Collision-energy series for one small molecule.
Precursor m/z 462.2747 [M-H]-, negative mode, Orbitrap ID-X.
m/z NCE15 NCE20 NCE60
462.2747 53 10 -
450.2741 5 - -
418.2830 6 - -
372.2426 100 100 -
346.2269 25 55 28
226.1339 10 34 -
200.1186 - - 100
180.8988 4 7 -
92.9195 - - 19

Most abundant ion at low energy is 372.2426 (C25H30N3-); at high energy it is 200.1186 (C12H14N3-).
formula	C28H37N3O3
smiles	CCOCCn1c(C2CCN(CCc3ccc(C(C)(C)C(=O)O)cc3)CC2)nc2ccccc21
name	Bilastine
